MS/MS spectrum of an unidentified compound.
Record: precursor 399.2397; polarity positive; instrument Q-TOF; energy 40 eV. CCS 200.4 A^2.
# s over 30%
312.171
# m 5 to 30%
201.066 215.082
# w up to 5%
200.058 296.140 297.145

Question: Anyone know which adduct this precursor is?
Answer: [M+H]+
Question: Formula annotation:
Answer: C22H30N4O3
Question: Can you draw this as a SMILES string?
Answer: COc1ccccc1-n1ncc(C(=O)N2CCCCC2CN2CCOCC2)c1C
